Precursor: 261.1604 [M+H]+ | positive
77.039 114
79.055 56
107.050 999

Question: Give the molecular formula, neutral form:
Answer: C15H20N2O2
Question: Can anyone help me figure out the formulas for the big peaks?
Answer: 107.050 C7H7O+; 79.055 C6H7+; 77.039 C6H5+
Question: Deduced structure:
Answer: O=C(NC1CC1)N(Cc1cccc(O)c1)CC1CC1
Question: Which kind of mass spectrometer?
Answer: Bruker timsTOF Pro 2
Question: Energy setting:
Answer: 40 eV
